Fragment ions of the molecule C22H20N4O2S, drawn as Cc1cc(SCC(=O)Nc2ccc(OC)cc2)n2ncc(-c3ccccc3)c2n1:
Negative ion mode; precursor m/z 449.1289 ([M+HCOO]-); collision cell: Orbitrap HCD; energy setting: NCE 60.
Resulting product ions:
240.0591(1000) / 208.0871(643) / 314.1163(489) / 116.0499(74) / 141.0452(54) / 224.0820(36) / 254.0745(32) / 329.1398(22)
